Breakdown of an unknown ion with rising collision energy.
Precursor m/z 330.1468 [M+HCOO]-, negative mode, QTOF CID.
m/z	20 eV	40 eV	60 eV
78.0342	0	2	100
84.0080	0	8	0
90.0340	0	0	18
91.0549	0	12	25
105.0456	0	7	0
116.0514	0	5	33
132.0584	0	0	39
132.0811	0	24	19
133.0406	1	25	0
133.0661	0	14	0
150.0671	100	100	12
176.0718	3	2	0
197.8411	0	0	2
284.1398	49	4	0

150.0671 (C7H8N3O-) is most intense at low collision energy but is overtaken by 78.0342 (C5H4N-) at high collision energy.
Assign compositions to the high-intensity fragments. 284.1398 C16H18N3O2-; 150.0671 C7H8N3O-; 133.0661 C9H9O-; 133.0406 C7H5N2O-; 132.0811 C9H10N-; 132.0584 C7H6N3-; 116.0514 C8H6N-; 91.0549 C7H7-
Composition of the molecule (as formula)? C16H19N3O2
Any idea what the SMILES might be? O=C(NCc1ccncc1)NC(CO)Cc1ccccc1
